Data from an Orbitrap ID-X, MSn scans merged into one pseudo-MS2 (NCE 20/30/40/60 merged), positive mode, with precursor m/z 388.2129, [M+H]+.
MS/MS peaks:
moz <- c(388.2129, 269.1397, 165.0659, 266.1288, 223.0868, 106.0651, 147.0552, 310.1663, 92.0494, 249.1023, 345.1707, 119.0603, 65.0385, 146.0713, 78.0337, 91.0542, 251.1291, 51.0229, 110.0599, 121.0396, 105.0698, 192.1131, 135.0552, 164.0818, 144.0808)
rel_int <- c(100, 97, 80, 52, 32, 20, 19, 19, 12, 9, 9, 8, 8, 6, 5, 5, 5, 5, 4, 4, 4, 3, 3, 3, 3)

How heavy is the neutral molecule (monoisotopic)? 387.2059
Candidate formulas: C19H30FNO6 (-0.2 ppm), C23H33NS2 (+0.5 ppm), C23H25N5O (-0.7 ppm), C17H30ClF4N3 (-2.1 ppm); 27 CHNOPSFCl formulas within 5 ppm
What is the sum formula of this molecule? C23H25N5O
Which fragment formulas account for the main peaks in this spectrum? 269.1397 C15H17N4O+; 266.1288 C16H16N3O+; 223.0868 C14H11N2O+
Structural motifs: amide, secondary amine, benzene ring, pyridine, piperazine
Common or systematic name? 2-(3-PHENYLPIPERAZIN-1-YL)-N-[2-(PYRIDIN-3-YL)ETHYL]PYRIDINE-3-CARBOXAMIDE
Resolved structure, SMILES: O=C(NCCc1cccnc1)c1cccnc1N1CCNC(c2ccccc2)C1
